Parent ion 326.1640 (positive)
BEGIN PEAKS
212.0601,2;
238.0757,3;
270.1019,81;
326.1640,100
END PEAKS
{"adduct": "[M+H]+", "neutral_mass": "325.1572", "candidate_formulas": "C9H24ClN9S (+1.0 ppm), C14H23N5O2S (-1.6 ppm), C15H29Cl2NO2 (-2.5 ppm), C16H24ClN3O2 (+3.1 ppm); 13 CHNOPSFCl formulas within 5 ppm", "formula": "C14H23N5O2S", "fragments": "270.1019 C10H16N5O2S+", "rdbe": "6", "groups": "methoxy; thioether; pyrazole", "smiles": "CCC(C)Sc1nnc(-c2cn(C)nc2OC)n1CCOC", "instrument": "Orbitrap ID-X", "collision_energy": "NCE 20%"}
